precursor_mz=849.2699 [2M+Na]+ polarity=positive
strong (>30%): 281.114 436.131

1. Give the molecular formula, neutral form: C21H23N3O4S
2. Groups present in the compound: ester; benzene ring; pyrazole
3. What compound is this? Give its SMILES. Cc1ccc(S(=O)(=O)n2nc(OC(=O)c3ccc(C(C)(C)C)cc3)cc2N)cc1
4. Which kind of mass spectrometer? Bruker timsTOF Pro 2
5. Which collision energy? 60 eV
6. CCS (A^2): 288.0
